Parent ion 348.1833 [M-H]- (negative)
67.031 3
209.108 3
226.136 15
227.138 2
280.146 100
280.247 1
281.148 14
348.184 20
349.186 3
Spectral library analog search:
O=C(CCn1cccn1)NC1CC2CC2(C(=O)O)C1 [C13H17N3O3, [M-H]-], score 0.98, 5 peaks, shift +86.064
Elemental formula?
C20H23N5O
What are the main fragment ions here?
280.146 C17H18N3O-; 226.136 C14H16N3-; 67.031 C3H3N2-
Unsaturation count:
12
Any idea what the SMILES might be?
O=C(CCn1cccn1)N1CCCCC1c1nc(-c2ccccc2)c[nH]1
Instrument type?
Bruker timsTOF Pro 2
CE:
20 eV
CCS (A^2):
188.4
